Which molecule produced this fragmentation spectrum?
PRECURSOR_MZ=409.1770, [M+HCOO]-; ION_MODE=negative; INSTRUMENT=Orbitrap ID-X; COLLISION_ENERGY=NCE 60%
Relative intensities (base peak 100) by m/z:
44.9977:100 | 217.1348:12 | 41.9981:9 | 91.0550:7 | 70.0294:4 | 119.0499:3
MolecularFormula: C22H24N2O3. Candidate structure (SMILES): c12ccccc1C(C(=O)N1CCC(NC(=O)c3ccccc3C)CC1)CO2.
